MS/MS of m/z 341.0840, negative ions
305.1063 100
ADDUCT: [M+Cl]-
NEUTRAL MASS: 306.1150
FORMULA: C14H18N4O2S
SMILES: CSCCC(CO)NC(=O)c1cc(-c2ccccn2)n[nH]1
INSTRUMENT: Orbitrap ID-X
COLLISION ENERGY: NCE 20
